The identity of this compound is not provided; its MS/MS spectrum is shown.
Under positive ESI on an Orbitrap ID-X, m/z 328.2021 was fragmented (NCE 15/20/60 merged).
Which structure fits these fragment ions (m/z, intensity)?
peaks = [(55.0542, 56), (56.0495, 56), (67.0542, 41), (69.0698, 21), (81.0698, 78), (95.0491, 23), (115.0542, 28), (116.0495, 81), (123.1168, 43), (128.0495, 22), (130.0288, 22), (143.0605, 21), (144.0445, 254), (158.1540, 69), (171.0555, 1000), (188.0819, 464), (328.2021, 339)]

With [M+H]+ as the ion type, we get M = 328.2021 - 1.0073 = 327.1948.
Even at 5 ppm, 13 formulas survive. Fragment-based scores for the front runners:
C10H27FN7O2P +0.1 ppm, 61%
C19H25N3O2 +0.4 ppm, 100%
C14H26ClN7 +3.1 ppm, 57%
Most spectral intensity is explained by C19H25N3O2; it sits at +0.4 ppm with RDBE 9.
Major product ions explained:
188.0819 C10H10N3O+, loss of C9H16O
171.0555 C10H7N2O+, loss of C9H19NO
158.1540 C9H20NO+, loss of C10H6N2O
81.0698 C6H9+, loss of C13H17N3O2
55.0542 C4H7+, loss of C15H19N3O2
Annotation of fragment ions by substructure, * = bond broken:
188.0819 *NC(=O)c1cn[nH]c1-c1ccccc1
171.0555 *C(=O)c1cn[nH]c1-c1ccccc1
158.1540 *NC1CCOC(CC(C)C)C1
81.0698 *CC(*)CC(C)C
Conclusion: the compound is CC(C)CC1CC(NC(=O)c2cn[nH]c2-c2ccccc2)CCO1, formula C19H25N3O2.
